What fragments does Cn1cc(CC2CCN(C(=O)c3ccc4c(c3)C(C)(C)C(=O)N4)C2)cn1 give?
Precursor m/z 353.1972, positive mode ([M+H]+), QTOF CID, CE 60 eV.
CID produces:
m/z (Th)	95.0614	105.0706	115.0551	117.0580	130.0658	131.0735	132.0814	145.0529	160.0763	173.0481	188.0712
I(rel)	16.4	6.7	11.0	44.4	4.6	9.0	24.1	39.4	100.0	31.2	55.5
Ion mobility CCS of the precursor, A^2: 186.9
